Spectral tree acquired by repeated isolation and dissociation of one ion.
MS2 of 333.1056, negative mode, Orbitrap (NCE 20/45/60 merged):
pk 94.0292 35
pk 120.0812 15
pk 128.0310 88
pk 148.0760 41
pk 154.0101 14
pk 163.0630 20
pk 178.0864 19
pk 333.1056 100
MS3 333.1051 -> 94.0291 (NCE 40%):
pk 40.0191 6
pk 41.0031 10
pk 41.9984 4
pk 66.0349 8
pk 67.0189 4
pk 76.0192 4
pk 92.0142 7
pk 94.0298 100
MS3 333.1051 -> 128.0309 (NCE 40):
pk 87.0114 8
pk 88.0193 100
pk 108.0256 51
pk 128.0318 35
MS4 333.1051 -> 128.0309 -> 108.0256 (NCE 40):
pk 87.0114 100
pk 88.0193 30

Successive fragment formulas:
C17H15F2N2O3- -(C12H11F2NO2)-> C5H4NO-
C17H15F2N2O3- -(C11H11NO3)-> C6H4F2N- -(FH)-> C6H3FN-
Q: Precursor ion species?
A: [M-H]-
Q: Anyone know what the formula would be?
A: C17H16F2N2O3
Q: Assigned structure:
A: COc1cc(=O)n2c(c1C(=O)Nc1cc(F)cc(F)c1)CCCC2
